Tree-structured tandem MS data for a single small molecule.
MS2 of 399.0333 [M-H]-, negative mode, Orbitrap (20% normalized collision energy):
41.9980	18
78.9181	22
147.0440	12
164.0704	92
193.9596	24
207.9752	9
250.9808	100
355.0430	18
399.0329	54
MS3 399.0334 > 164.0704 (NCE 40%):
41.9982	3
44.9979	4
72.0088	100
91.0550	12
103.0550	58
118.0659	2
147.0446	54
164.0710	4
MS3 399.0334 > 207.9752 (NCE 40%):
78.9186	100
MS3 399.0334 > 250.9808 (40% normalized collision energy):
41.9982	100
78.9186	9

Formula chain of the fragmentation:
C19H16BrN2O3- -(C10H6BrNO)-> C9H10NO2-
C19H16BrN2O3- -(C10H9NO3)-> C9H7BrN-
C19H16BrN2O3- -(C9H8O2)-> C10H8BrN2O-
{"formula": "C19H17BrN2O3", "class": "Amino acids, peptides, and analogues", "smiles": "O=C(Cn1ccc2c(Br)cccc21)NC(Cc1ccccc1)C(=O)O"}
